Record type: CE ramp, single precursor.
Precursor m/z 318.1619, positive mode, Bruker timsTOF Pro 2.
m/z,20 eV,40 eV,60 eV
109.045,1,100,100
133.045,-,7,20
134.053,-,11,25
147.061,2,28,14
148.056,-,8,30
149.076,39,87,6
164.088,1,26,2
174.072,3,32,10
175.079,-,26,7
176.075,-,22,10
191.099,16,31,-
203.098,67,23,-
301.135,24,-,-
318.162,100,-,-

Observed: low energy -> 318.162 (C17H21FN3O2+) base peak; high energy -> 109.045 (C7H6F+) base peak.
1. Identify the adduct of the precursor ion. [M+H]+
2. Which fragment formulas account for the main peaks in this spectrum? 301.135 C17H18FN2O2+, 203.098 C12H12FN2+, 191.099 C11H12FN2+, 176.075 C10H9FN2+, 149.076 C10H10F+, 147.061 C10H8F+, 134.053 C9H7F+, 133.045 C9H6F+
3. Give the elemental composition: C17H20FN3O2
4. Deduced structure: Cc1ccc(F)cc1C1(c2noc(C3OCCC3CN)n2)CC1
